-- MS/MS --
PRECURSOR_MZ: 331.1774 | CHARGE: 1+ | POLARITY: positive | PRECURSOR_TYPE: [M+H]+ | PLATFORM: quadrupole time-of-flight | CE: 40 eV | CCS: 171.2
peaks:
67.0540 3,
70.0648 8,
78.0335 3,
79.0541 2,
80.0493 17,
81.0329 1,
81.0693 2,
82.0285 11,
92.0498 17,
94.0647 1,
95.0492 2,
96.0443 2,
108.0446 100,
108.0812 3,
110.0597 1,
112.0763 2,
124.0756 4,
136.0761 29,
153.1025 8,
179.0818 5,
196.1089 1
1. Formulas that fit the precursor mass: C10H28ClN6O2P (+0.4 ppm), C17H22N4O3 (+2.8 ppm), C14H26N4O3S (-7.4 ppm); 37 CHNOPSFCl formulas within 10 ppm
2. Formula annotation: C17H22N4O3
3. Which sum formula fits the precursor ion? C17H23N4O3+
4. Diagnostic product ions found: 70.0648 = pyrrolinium (proline/pyrrolidine immonium)
5. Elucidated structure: CCOc1ncccc1CNC(=O)N1CCCC1c1cc(C)no1
6. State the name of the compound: N-[(2-ethoxypyridin-3-yl)methyl]-2-(3-methyl-1,2-oxazol-5-yl)pyrrolidine-1-carboxamide
